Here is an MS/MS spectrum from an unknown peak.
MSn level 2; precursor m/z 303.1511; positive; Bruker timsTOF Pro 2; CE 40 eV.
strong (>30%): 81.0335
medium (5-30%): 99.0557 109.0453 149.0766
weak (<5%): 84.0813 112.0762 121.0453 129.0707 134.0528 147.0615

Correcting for [M+H]+, the parent compound comes out at 303.1511 - 1.0073 = 302.1438 Da.
Accurate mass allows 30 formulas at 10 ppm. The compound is C17H19FN2O2 (+2.5 ppm, 9 rings plus double bonds).
Fragment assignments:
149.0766 C10H10F+, loss of C7H10N2O2
109.0453 C7H6F+, loss of C10H14N2O2; fluorobenzyl
99.0557 C4H7N2O+, loss of C13H13FO
81.0335 C5H5O+, loss of C12H15FN2O
Result: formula C17H19FN2O2, SMILES CN(Cc1ccco1)C(=O)NCC1(c2ccccc2F)CC1
